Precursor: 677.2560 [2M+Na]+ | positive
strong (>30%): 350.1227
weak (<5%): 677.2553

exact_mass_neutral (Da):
327.1331
Write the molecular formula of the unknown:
C16H17N5O3
Instrument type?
Bruker timsTOF Pro 2
Energy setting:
20 eV
CCS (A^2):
235.9
